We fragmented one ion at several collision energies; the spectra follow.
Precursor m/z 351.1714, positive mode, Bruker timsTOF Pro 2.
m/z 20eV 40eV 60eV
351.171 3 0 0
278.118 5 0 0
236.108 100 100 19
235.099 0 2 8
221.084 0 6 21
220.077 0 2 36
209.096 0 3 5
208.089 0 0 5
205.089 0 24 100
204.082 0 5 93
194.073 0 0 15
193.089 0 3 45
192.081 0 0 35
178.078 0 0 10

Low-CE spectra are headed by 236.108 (C16H14NO+); high-CE spectra are headed by 205.089 (C15H11N+).
Q: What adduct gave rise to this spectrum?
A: [M+H]+
Q: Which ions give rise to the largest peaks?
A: 236.108 C16H14NO+; 221.084 C15H11NO+; 220.077 C15H10NO+; 205.089 C15H11N+; 204.082 C15H10N+; 193.089 C14H11N+; 192.081 C14H10N+
Q: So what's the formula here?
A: C21H22N2O3
Q: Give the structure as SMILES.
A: COc1ccc(-c2[nH]c3ccccc3c2CCC(=O)N2CCCO2)cc1
